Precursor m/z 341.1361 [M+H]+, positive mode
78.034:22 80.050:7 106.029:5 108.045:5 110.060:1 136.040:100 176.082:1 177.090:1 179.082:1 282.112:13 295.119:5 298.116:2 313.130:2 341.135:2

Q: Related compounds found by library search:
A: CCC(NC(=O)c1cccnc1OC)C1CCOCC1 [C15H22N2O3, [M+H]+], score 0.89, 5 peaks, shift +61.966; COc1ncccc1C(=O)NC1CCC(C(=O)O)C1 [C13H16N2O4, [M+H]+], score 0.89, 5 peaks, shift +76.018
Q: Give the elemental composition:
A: C16H16N6O3
Q: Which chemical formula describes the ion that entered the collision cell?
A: C16H17N6O3+
Q: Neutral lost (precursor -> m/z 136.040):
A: C9H11N5O
Q: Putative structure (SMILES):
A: COc1ccc(NC(=O)c2cccnc2OC)cc1-n1nnnc1C
Q: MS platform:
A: Bruker timsTOF Pro 2
Q: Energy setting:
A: stepped 20/40/60 eV
Q: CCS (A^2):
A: 187.0
